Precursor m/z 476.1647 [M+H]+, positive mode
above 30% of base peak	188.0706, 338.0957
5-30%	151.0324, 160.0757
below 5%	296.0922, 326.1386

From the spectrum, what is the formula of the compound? C26H25N3O4S. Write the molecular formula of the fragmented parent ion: C26H26N3O4S+. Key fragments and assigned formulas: 338.0957 C18H16N3O2S+; 326.1386 C19H20NO4+; 188.0706 C11H10NO2+; 160.0757 C10H10NO+; 151.0324 C7H7N2S+. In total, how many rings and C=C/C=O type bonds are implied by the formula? 16. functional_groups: amide; ketone; methoxy; benzene ring; thiazole. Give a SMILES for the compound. COc1ccc(C2C(C(=O)Nc3nc4ccccc4s3)=C(C)NC3=C2C(=O)CCC3)c(OC)c1. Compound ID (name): N-(1,3-BENZOTHIAZOL-2-YL)-4-(2,4-DIMETHOXYPHENYL)-2-METHYL-5-OXO-1,4,5,6,7,8-HEXAHYDROQUINOLINE-3-CARBOXAMIDE. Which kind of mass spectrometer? Orbitrap ID-X, MSn scans merged into one pseudo-MS2. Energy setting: stepped or merged NCE 15/20/40/60.
